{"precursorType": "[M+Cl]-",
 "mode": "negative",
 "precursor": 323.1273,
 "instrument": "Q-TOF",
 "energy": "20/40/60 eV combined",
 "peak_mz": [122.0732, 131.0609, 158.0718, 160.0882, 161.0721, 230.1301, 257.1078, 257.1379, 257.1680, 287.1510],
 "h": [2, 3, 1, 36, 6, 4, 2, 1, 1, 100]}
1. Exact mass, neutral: 288.1586
2. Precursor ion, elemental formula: C15H20ClN4O2-
3. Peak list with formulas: 287.1510 C15H19N4O2-; 230.1301 C13H16N3O-; 160.0882 C9H10N3-; 131.0609 C8H7N2-
4. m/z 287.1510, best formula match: C15H19N4O2-
5. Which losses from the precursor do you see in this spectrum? ClH (hydrogen chloride) to 287.1510
6. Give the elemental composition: C15H20N4O2
7. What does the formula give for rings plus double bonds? 8
8. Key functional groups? amide; secondary amine; benzene ring; morpholine; imidazole
9. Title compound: (2R,3S)-2-methyl-N-[(5-methyl-1H-1,3-benzodiazol-2-yl)methyl]morpholine-3-carboxamide
10. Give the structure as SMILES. Cc1ccc2[nH]c(CNC(=O)C3NCCOC3C)nc2c1
